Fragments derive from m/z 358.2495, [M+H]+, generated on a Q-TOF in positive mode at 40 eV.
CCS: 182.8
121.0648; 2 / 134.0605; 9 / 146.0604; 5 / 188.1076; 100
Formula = C21H31N3O2
Fragments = 188.1076 C12H14NO+, 146.0604 C9H8NO+, 134.0605 C8H8NO+
Groups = amide, lactam, tertiary amine, benzene ring, pyrrolidine
Smiles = CCN(CC)C1CCN(C(=O)C(C(C)C)N2Cc3ccccc3C2=O)C1
Name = 2-[(2S)-1-[3-(diethylamino)pyrrolidin-1-yl]-3-methyl-1-oxobutan-2-yl]-2,3-dihydro-1H-isoindol-1-one
